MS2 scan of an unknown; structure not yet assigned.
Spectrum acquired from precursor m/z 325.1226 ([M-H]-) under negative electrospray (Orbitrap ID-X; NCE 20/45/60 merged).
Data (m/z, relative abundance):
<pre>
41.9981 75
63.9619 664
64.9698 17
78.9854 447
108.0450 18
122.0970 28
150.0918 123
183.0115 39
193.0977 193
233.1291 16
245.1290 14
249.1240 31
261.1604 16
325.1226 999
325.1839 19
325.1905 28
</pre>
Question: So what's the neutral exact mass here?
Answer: 326.1300
Question: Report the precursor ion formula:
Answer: C15H21N2O4S-
Question: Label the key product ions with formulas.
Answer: 193.0977 C10H13N2O2-; 150.0918 C9H12NO-; 78.9854 CH3O2S-; 63.9619 O2S-; 41.9981 CNO-
Question: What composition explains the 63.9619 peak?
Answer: O2S-
Question: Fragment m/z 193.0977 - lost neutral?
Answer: C5H8O2S
Question: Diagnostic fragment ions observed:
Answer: 41.9981 = cyanate
Question: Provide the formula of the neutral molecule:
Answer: C15H22N2O4S
Question: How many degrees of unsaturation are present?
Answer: 6
Question: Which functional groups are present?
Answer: amide; sulfone; pyridine
Question: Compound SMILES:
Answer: CC(C)Cc1cc(C(=O)NC2(C)CCS(=O)(=O)C2)cc(=O)[nH]1
